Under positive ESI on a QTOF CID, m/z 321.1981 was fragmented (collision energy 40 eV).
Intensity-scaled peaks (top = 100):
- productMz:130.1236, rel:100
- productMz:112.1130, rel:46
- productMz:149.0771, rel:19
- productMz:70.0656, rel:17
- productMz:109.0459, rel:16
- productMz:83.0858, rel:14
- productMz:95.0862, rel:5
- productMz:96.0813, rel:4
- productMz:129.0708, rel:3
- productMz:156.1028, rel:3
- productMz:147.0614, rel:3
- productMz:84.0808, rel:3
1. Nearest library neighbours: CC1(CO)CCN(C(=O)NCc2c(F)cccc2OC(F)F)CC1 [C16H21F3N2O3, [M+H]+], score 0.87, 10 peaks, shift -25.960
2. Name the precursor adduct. [M+H]+
3. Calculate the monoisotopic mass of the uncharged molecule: 320.1900
4. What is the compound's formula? C18H25FN2O2
5. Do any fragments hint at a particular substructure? 109.0459 = fluorobenzyl; 84.0808 = tetrahydropyridinium (piperidine type)
6. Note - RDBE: 7
7. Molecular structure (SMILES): CC1(CO)CCN(C(=O)NC2CC(c3ccc(F)cc3)C2)CC1
8. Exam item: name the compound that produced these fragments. 4-(hydroxymethyl)-4-methyl-N-[(1r,3r)-3-(4-fluorophenyl)cyclobutyl]piperidine-1-carboxamide
